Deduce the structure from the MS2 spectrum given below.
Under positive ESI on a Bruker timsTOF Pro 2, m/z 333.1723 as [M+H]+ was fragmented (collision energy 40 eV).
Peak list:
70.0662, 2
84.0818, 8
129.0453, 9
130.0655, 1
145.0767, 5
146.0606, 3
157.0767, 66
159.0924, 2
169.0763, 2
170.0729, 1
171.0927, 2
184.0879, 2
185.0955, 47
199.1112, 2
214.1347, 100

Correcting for [M+H]+, the parent compound comes out at 333.1723 - 1.0073 = 332.1650 Da.
Against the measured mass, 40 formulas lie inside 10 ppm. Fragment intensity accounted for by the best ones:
C17H21FN4O2 +0.5 ppm, 100%
C20H20N4O +4.0 ppm, 100%
C13H17FN10 +8.6 ppm, 100%
Fragment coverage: C20H20N4O equals C13H17FN10. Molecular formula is C20H20N4O (+4.0 ppm, RDBE 13).
Sub-formulas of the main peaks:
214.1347 C13H16N3+, loss of C7H5NO
157.0767 C10H9N2+, loss of C10H12N2O
145.0767 C9H9N2+, loss of C11H12N2O
129.0453 C8H5N2+, loss of C12H16N2O
84.0818 C5H10N+, loss of C15H11N3O
This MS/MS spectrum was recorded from CC(c1nc2ccccc2o1)N1CCN(c2ccccc2C#N)CC1, which has the formula C20H20N4O.
